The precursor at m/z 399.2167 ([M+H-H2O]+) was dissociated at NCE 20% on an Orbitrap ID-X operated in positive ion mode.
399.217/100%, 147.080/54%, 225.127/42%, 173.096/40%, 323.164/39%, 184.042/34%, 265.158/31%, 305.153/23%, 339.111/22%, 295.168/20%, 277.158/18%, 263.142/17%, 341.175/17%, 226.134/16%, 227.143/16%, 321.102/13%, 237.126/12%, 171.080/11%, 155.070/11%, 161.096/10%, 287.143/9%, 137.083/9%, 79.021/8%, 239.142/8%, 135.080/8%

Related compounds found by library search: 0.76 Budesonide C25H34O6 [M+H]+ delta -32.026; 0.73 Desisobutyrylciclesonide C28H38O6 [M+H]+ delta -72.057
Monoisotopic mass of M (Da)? 416.2199
Chemical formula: C24H32O6
Ion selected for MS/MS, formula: C24H31O5+
What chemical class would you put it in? Lipids and lipid-like molecules > Steroids and steroid derivatives > Hydroxysteroids
Give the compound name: Desonide
Structure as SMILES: CC1(C)OC2CC3C4CCC5=CC(=O)C=CC5(C)C4C(O)CC3(C)C2(C(=O)CO)O1
